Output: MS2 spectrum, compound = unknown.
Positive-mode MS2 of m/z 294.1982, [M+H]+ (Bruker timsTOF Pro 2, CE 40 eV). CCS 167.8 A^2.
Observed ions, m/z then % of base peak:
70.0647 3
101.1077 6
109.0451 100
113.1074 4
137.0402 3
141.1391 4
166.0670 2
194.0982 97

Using [M+H]+, the arithmetic 294.1982 - 1.0073 gives 293.1909 Da for M.
Got 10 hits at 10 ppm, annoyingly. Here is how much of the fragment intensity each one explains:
C16H24FN3O +2.0 ppm, 99%
C16H27N3S -5.6 ppm, 6%
C19H23N3 +5.9 ppm, 6%
C9H21F2N9 +7.2 ppm, 6%
Flag: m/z 109.0451 has no C19H23N3-derived formula; C16H24FN3O gives C7H6F+.
The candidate C16H24FN3O wins on explained fragment intensity; error +2.0 ppm, RDBE 6.
Subformula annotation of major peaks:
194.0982 C11H13FNO+, loss of C5H12N2
141.1391 C8H17N2+, loss of C8H8FNO
137.0402 C8H6FO+, loss of C8H19N3
113.1074 C6H13N2+, loss of C10H12FNO
109.0451 C7H6F+, loss of C9H19N3O; fluorobenzyl
101.1077 C5H13N2+, loss of C11H12FNO
70.0647 C4H8N+, loss of C12H17FN2O
Pieces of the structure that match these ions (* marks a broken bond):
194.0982 *CCCNC(=O)Cc1cccc(F)c1
141.1391 *CCCN1CCN(C)CC1
137.0402 *C(=O)Cc1cccc(F)c1
113.1074 *CN1CCN(C)CC1
Output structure C(C(=O)NCCCN1CCN(C)CC1)c1cccc(F)c1, formula C16H24FN3O.
